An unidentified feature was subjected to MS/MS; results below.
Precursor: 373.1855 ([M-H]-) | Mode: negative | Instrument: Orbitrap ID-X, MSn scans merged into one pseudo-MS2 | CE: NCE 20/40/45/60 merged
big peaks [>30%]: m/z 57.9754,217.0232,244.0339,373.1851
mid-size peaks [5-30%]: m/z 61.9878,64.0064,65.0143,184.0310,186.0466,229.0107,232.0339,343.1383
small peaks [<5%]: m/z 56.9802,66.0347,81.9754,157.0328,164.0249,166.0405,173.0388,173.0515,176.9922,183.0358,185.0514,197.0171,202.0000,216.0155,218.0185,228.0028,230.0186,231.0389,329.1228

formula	C20H27FN4S
groups	tertiary amine; nitrile; thioether; benzene ring; pyridine; aryl fluoride
smiles	CCN(CC)CCCC(C)Nc1c(C#N)c(SC)nc2ccc(F)cc12
